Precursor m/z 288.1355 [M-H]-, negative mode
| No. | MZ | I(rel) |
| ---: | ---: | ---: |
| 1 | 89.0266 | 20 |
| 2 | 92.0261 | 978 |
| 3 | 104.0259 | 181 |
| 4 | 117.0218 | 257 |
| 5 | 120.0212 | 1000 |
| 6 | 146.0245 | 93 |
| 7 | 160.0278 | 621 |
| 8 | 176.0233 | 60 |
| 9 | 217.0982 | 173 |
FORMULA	C15H19N3O3
FRAGMENTS	146.0245 C8H4NO2-; 120.0212 C5H2N3O-; 117.0218 C7H3NO-; 92.0261 C4H2N3-
SMILES	CCc1nonc1NC(=O)c1ccc(OCC(C)C)cc1
INSTRUMENT	Bruker timsTOF Pro 2
COLLISION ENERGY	40 eV
CCS	177.7
